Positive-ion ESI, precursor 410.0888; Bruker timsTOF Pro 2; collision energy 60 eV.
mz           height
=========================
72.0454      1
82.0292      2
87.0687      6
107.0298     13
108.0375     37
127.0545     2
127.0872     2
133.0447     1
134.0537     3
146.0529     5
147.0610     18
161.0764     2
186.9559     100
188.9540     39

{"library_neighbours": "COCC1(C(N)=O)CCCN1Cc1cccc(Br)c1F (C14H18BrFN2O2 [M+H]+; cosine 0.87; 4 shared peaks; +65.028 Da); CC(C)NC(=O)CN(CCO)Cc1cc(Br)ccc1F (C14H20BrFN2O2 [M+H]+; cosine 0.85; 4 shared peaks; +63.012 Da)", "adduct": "[M+H]+", "formula": "C18H21BrFN3O2", "precursor_ion": "C18H22BrFN3O2+", "smiles": "CN(C)Cc1cc(C(=O)NC(CC2CC2)c2cc(F)cc(Br)c2)no1"}
